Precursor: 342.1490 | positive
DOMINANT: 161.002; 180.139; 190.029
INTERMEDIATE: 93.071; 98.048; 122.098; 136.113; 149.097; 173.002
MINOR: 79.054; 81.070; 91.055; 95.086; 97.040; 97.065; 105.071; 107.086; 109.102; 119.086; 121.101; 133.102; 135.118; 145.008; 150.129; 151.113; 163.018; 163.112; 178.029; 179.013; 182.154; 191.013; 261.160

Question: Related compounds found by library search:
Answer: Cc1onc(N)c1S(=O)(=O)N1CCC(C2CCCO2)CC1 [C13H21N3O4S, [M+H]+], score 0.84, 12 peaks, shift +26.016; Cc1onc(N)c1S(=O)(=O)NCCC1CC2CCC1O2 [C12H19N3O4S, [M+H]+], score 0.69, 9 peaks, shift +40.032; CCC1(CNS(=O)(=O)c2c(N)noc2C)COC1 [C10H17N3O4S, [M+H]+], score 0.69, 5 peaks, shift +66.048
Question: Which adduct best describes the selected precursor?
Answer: [M+H]+
Question: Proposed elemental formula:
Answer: C15H23N3O4S
Question: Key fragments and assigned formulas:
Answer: 180.139 C11H18NO+; 173.002 C5H5N2O3S+; 161.002 C4H5N2O3S+; 149.097 C10H13O+; 98.048 C4H6N2O+
Question: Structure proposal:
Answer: Cc1onc(N)c1S(=O)(=O)N1CC2(CCOCC2)C2CCCC21
Question: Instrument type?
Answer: Bruker timsTOF Pro 2
Question: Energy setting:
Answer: 40 eV
Question: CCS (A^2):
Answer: 177.7
